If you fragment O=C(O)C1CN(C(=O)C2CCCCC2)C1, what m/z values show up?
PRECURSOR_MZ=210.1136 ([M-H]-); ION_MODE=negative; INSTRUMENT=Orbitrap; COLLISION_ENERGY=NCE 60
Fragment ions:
<pre>
41.003 (14) <C2HO->
41.998 (100) <CNO->
52.019 (26) <C3H2N->
54.034 (27) <C3H4N->
71.050 (17) <C4H7O->
139.112 (96) <C9H15O->
166.123 (70) <C10H16NO->
</pre>
